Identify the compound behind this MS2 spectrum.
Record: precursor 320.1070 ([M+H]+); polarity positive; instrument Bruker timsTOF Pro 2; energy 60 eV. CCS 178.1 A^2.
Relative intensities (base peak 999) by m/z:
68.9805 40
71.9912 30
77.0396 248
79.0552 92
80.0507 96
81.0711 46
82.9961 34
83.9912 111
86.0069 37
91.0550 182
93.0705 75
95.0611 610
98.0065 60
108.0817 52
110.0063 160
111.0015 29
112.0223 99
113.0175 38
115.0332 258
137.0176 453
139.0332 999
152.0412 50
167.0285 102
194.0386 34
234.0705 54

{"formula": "C15H17N3O3S", "name": "rac-(3R,4R)-4-cyclopropyl-1-{6-methylimidazo[2,1-b][1,3]thiazole-2-carbonyl}pyrrolidine-3-carboxylic acid", "smiles": "Cc1cn2cc(C(=O)N3CC(C(=O)O)C(C4CC4)C3)sc2n1"}
